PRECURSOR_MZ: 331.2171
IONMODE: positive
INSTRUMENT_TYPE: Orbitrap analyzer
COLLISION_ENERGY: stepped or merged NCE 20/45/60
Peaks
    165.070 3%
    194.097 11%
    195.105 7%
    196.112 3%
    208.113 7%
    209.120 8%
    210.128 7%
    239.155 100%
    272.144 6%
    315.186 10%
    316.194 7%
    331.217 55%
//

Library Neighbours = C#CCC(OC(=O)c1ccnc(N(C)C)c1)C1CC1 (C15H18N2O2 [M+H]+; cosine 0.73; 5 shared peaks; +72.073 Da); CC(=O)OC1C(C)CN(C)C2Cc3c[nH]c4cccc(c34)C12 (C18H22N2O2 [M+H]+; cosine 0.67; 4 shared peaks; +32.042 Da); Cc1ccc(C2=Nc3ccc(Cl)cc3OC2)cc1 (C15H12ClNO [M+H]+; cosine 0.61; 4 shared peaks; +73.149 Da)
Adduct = [M+H]+
Candidate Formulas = C23H26N2 (+0.7 ppm), C15H27F5N2 (+1.2 ppm), C12H29ClF2N6 (-3.7 ppm); 8 CHNOPSFCl formulas within 5 ppm
Formula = C23H26N2
Precursor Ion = C23H27N2+
Fragments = 316.194 C22H24N2+; 315.186 C22H23N2+; 239.155 C16H19N2+; 210.128 C15H16N+; 209.120 C15H15N+; 208.113 C15H14N+; 195.105 C14H13N+; 194.097 C14H12N+
Neutral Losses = CH3 (a methyl radical) to 316.194
Smiles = CN(C)c1ccc(C(c2ccccc2)c2ccc(N(C)C)cc2)cc1
Name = Leucomalachite green
